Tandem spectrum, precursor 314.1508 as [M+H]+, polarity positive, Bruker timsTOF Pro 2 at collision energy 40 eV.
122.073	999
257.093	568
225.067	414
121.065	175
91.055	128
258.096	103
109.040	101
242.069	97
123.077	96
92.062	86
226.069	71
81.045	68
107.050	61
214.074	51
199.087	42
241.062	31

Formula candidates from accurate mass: C17H19N3O3 (+2.8 ppm), C14H23ClF3NO (+4.8 ppm), C12H25F2N3S2 (-7.3 ppm); 34 CHNOPSFCl formulas within 10 ppm. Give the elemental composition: C17H19N3O3. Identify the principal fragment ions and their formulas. 257.093 C14H13N2O3+, 225.067 C13H9N2O2+, 122.073 C6H8N3+, 121.065 C8H9O+, 109.040 C5H5N2O+, 92.062 C7H8+, 91.055 C7H7+, 81.045 C4H5N2+. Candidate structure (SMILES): C(=C)CNC(=O)Nc1ccc(Oc2ccc(C)cc2OC)nc1.
